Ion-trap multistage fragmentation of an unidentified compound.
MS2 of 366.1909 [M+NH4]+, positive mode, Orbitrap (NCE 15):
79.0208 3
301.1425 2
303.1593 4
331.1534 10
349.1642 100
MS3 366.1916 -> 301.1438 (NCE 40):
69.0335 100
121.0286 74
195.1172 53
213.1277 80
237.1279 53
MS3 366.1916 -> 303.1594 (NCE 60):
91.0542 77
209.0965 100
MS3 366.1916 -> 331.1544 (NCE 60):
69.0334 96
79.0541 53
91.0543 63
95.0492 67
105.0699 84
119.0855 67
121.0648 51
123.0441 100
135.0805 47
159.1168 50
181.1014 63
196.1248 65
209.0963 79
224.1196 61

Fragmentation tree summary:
C19H28NO6+ -(CH7NO2)-> C18H21O4+
C19H28NO6+ -(CH5NO2)-> C18H23O4+
C19H28NO6+ -(H5NO)-> C19H23O5+
Q: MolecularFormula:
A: C19H24O6
Q: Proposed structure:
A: O1C(=O)C2C(C)C1C(O)C1C2(C)C(=O)CC2C(C)=CC(=O)C(O)C21C
Q: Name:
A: Eurycomalactone
